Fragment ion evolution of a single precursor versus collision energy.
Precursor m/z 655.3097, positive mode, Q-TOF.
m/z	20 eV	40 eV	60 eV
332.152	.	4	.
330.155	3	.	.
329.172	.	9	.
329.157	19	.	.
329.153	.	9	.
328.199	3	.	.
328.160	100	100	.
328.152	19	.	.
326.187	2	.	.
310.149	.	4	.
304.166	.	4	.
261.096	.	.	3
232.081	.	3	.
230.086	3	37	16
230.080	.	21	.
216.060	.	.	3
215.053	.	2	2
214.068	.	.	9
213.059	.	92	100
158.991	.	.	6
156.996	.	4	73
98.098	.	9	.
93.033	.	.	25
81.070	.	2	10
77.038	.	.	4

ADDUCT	[2M+H]+
FRAGMENTS	213.059 C10H13O3S+; 156.996 C6H5O3S+; 93.033 C6H5O+
FORMULA	C16H25NO4S
SMILES	c1cc(OCC(C)C)ccc1S(=O)(=O)NC1CCC(CO)C1
